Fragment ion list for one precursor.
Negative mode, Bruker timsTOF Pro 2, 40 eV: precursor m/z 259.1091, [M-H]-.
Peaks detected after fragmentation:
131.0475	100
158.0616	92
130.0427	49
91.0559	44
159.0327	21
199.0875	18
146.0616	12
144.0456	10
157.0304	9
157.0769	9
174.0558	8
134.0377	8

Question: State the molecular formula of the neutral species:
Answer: C14H16N2O3
Question: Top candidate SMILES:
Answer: Cc1noc(C)c1N(C)Cc1ccccc1C(=O)O
Question: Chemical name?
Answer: 2-{[(3,5-dimethyl-1,2-oxazol-4-yl)(methyl)amino]methyl}benzoic acid
